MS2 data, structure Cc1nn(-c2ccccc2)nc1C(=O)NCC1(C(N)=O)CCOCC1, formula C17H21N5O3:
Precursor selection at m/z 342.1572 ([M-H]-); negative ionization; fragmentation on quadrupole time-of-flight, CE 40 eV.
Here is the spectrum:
S (over 30%): 128.0719, 131.0617, 158.0737 | M (5 to 30%): 98.0608, 102.0350, 110.0611, 126.0561, 183.0759 | W (up to 5%): 108.0447, 117.0471, 142.0404
